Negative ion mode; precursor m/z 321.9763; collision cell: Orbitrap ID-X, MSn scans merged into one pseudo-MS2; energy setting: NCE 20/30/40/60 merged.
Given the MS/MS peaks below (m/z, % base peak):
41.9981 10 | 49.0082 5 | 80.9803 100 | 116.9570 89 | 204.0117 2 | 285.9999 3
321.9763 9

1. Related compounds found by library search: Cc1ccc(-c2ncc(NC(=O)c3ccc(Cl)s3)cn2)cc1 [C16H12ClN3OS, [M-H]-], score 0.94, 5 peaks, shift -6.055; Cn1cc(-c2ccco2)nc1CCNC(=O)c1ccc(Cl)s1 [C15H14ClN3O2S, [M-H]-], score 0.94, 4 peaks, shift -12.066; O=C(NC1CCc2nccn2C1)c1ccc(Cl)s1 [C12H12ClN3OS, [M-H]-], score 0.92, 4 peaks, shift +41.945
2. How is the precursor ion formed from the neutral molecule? [M-H]-
3. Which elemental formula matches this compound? C14H10ClNO2S2
4. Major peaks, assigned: 116.9570 C4H2ClS-; 80.9803 C4HS-; 49.0082 C4H-; 41.9981 CNO-
5. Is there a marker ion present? 41.9981 = cyanate
6. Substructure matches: amide; furan; thiophene; aryl chloride
7. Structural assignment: c1cc(Cl)sc1C(=O)NCc1ccc(-c2ccsc2)o1
